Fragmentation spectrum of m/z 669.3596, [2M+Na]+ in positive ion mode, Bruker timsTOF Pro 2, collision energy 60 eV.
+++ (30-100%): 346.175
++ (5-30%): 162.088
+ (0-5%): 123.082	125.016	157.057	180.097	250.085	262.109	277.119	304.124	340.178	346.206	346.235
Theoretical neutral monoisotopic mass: 323.1845. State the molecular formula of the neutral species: C16H25N3O4. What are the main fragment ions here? 346.175 C16H25N3NaO4+, 123.082 C8H11O+. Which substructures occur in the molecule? carboxylic acid, amide, piperidine. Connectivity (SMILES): CC(C)c1noc(CCC(=O)N2CCCCC2CCC(=O)O)n1.
